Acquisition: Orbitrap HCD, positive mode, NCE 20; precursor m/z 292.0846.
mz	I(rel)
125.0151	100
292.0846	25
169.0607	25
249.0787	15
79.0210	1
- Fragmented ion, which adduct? [M+H]+
- Calc. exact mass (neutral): 291.0775
- Candidate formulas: C14H14ClN3O2 (-0.4 ppm), C9H11F2N5O4 (-2.0 ppm), C9H15Cl2N7 (+2.5 ppm), C10H15FN3O4P (-3.8 ppm), C7H11ClFN9O (+4.8 ppm); 20 CHNOPSFCl formulas within 5 ppm
- Suggest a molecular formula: C14H14ClN3O2
- The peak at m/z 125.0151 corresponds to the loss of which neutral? C7H9N3O2
- Number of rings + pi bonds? 9
- What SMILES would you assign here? C1COCc2nc(C(=O)NCc3ccc(Cl)cc3)cn21
